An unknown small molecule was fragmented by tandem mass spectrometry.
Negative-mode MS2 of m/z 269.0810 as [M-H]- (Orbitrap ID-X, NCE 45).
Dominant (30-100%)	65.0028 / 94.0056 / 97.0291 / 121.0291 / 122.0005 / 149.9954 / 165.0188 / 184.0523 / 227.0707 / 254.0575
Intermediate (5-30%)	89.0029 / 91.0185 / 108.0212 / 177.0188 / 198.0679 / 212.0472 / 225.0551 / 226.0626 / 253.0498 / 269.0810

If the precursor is [M-H]-, then M = 269.0810 + 1.0073 = 270.0883 Da.
We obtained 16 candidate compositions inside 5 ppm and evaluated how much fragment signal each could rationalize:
C10H15N4O3P +0.4 ppm, 68%
C16H14O4 -3.5 ppm, 100%
C7H16FN4O4P -3.9 ppm, 79%
We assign C16H14O4, which fits the MS/MS peaks best (-3.5 ppm; RDBE = 10).
My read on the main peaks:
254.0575 C15H10O4-, loss of a methyl radical (CH3)
227.0707 C14H11O3-, loss of C2H2O
184.0523 C12H8O2-, loss of C4H5O2
165.0188 C8H5O4-, loss of C8H8
149.9954 C7H2O4-, loss of C9H11
122.0005 C6H2O3-, loss of C10H11O
121.0291 C7H5O2-, loss of C9H8O2
97.0291 C5H5O2-, loss of C11H8O2
94.0056 C5H2O2-, loss of C11H11O2
Explained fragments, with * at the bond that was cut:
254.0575 *Oc1cc(O)cc2c1C(=O)CC(c1ccccc1)O2
227.0707 *c1c(OC)cc(O)cc1OC(*)c1ccccc1
165.0188 *Oc1cc(O)cc(OC)c1C(*)=O
121.0291 *c1cc(O)cc(OC)c1*
Annotated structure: Alpinetin (C16H14O4), COc1cc(O)cc2c1C(=O)CC(c1ccccc1)O2
Identify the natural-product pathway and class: Shikimates and Phenylpropanoids / Flavonoids
Literature-reported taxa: Boesenbergia rotunda, Alpinia mutica, among others
